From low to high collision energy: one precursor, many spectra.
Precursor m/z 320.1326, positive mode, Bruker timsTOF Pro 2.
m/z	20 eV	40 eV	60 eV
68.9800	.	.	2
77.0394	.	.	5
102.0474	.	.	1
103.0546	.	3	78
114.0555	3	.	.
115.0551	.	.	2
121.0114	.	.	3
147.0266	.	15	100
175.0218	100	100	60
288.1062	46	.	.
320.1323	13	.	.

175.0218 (C10H7OS+) is most intense at low collision energy but is overtaken by 147.0266 (C9H7S+) at high collision energy.
Question: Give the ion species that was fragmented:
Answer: [M+H]+
Question: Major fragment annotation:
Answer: 288.1062 C16H18NO2S+, 175.0218 C10H7OS+, 147.0266 C9H7S+
Question: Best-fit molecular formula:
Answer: C17H21NO3S
Question: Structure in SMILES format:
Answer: COCCC1COCCN1C(=O)c1cc2cc(C)ccc2s1
Question: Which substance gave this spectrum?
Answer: 3-(2-methoxyethyl)-4-(5-methyl-1-benzothiophene-2-carbonyl)morpholine
